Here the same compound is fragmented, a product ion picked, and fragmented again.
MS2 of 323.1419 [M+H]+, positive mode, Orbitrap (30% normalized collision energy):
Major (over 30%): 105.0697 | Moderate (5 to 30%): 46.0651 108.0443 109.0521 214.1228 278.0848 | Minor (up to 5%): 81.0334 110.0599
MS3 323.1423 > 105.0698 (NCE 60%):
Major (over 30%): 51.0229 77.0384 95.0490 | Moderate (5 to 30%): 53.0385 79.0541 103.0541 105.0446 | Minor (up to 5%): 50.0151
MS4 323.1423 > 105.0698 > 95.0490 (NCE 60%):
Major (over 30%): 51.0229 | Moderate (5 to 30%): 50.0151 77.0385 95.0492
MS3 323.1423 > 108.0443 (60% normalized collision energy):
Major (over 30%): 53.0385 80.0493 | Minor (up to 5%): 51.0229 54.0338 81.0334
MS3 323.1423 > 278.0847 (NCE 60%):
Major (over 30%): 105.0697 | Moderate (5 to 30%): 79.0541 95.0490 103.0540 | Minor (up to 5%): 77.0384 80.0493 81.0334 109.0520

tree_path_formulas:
C16H23N2O3S+ -(C8H14N2O3S)-> C8H9+
C16H23N2O3S+ -(C10H17NO2S)-> C6H6NO+
C16H23N2O3S+ -(C2H7N)-> C14H16NO3S+
Question: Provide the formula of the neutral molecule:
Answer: C16H22N2O3S
Question: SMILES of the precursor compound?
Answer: CN(C)C(CNS(=O)(=O)CCc1ccccc1)c1ccco1
